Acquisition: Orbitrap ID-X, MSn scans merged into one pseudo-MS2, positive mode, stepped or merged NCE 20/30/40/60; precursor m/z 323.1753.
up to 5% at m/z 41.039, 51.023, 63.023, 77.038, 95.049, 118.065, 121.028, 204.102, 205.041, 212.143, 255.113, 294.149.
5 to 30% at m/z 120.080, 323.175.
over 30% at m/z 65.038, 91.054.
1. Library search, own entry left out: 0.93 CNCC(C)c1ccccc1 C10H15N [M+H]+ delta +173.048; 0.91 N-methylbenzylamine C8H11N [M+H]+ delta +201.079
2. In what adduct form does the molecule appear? [M+H]+
3. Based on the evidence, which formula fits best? C20H22N2O2
4. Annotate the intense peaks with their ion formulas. 120.080 C8H10N+, 91.054 C7H7+, 51.023 C4H3+
5. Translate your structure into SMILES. Cc1cccc(C)c1NC(=O)C1CC(=O)N(Cc2ccccc2)C1
